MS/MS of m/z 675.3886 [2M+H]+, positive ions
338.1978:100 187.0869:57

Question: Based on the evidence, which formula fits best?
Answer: C19H23N5O
Question: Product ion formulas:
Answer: 338.1978 C19H24N5O+, 187.0869 C11H11N2O+
Question: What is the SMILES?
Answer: CC(C)n1cnc2cc(C(=O)N3CCCC(c4ccn[nH]4)C3)ccc21
Question: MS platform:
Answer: Bruker timsTOF Pro 2
Question: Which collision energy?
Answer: 20/40/60 eV combined
Question: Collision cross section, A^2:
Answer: 254.0
